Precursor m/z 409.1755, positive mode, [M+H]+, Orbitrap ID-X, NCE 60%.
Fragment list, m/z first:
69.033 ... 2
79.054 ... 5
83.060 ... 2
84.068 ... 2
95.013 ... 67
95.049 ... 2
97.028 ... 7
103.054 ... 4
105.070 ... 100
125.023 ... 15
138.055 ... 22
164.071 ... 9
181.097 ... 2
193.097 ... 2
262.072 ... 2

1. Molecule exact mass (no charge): 408.1685
2. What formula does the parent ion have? C23H25N2O5+
3. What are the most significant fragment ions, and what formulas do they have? 138.055 C7H8NO2+; 105.070 C8H9+; 95.013 C5H3O2+
4. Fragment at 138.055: C7H8NO2+
5. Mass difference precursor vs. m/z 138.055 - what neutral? C16H17NO3
6. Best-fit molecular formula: C23H24N2O5
7. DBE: 13
8. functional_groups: amide, tertiary amine, benzene ring, piperazine, furan
9. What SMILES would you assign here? CC(Oc1coc(CN2CCN(C(=O)c3ccco3)CC2)cc1=O)c1ccccc1
